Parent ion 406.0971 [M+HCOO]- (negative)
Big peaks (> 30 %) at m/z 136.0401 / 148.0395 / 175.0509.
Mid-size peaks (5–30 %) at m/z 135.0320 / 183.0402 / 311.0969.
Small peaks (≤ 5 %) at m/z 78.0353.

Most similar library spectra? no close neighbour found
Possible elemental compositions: C16H13F2N5O3 (+0.7 ppm), C14H19NO10 (-5.5 ppm), C8H18ClF2N9OS (-6.3 ppm); 97 CHNOPSFCl formulas within 10 ppm
Formula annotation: C16H13F2N5O3
Identify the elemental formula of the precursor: C17H14F2N5O5-
Main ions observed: 148.0395 C8H6NO2-; 136.0401 C7H6NO2-
2D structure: NC(=O)c1ccc(OCc2nnnn2-c2ccc(OC(F)F)cc2)cc1
Identity: 4-({1-[4-(difluoromethoxy)phenyl]-1H-1,2,3,4-tetrazol-5-yl}methoxy)benzamide
Instrument: Bruker timsTOF Pro 2
Collision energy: 40 eV
Collision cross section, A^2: 180.0
